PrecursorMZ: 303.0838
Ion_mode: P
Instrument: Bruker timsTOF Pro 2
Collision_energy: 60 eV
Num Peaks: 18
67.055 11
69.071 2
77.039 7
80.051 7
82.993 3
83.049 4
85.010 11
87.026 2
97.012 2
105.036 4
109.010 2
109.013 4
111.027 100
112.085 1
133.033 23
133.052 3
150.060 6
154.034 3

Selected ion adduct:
[M+H]+
Chemical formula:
C12H18N2O3S2
SMILES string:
O=C(NCCc1cccs1)NC1CCCS(=O)(=O)C1
Compound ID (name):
1-(1,1-dioxo-1lambda6-thian-3-yl)-3-[2-(thiophen-2-yl)ethyl]urea
